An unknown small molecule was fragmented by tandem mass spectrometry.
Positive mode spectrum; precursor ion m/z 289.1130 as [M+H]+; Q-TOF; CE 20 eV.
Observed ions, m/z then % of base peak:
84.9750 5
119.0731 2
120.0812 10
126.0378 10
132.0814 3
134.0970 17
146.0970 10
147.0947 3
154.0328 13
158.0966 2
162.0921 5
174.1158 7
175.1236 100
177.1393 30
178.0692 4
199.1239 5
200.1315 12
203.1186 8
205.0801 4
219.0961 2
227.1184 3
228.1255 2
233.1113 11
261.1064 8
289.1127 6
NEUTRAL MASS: 288.1045
PRECURSOR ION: C14H17N4OS+
FRAGMENTS: 203.1186 C12H15N2O+, 177.1393 C11H17N2+, 175.1236 C11H15N2+, 174.1158 C11H14N2+, 146.0970 C10H12N+, 134.0970 C9H12N+, 120.0812 C8H10N+
FORMULA: C14H16N4OS
RDBE: 9
GROUPS: amide; aniline nitrogen; benzene ring; piperazine
SMILES: Cc1ccccc1N1CCN(C(=O)c2cnns2)CC1
